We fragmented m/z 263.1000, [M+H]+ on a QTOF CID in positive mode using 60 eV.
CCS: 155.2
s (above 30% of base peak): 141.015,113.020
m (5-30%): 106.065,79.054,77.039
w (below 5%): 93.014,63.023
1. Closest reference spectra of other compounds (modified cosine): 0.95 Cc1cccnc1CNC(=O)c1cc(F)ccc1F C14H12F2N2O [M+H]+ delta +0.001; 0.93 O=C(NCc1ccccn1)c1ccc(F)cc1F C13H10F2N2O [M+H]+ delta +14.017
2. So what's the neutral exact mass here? 262.0918
3. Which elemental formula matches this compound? C14H12F2N2O
4. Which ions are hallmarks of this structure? 77.039 = phenyl
5. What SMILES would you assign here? c1cc(F)cc(F)c1C(=O)NCc1ncccc1C
6. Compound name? 2,4-difluoro-N-[(3-methylpyridin-2-yl)methyl]benzamide
